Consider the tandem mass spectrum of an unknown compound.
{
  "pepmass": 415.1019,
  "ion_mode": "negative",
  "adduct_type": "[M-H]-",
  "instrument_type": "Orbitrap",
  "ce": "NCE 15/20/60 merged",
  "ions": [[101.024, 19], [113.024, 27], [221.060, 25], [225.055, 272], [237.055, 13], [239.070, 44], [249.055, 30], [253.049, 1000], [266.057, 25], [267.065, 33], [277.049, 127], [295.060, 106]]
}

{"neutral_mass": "416.1107", "precursor_ion": "C21H19O9-", "fragments": "295.060 C17H11O5-; 277.049 C17H9O4-; 267.065 C16H11O4-; 253.049 C15H9O4-; 249.055 C16H9O3-; 239.070 C15H11O3-; 225.055 C14H9O3-", "neutral_losses": "C6H10O5 (an anhydrohexose) to 253.049", "diagnostic_ions": "113.024 = hexuronic-acid or hexose ring fragment", "formula": "C21H20O9", "rdbe": "12", "class": "Anthracenes / Anthraquinones", "np_class": "Polyketides; Polycyclic aromatic polyketides; Anthraquinones and anthrones", "groups": "ketone, phenol, alcohol, glycoside, benzene ring", "name": "Chrysophanein", "smiles": "Cc1cc(OC2OC(CO)C(O)C(O)C2O)c2c(c1)C(=O)c1cccc(O)c1C2=O"}
